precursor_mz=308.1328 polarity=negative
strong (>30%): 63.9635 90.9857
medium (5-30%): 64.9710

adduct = [M-H]-
formula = C16H23NO3S
smiles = Cc1ccccc1C(C)(C)CNC(=O)C1CCS(=O)(=O)C1
instrument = Bruker timsTOF Pro 2
collision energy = 60 eV
ccs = 175.7
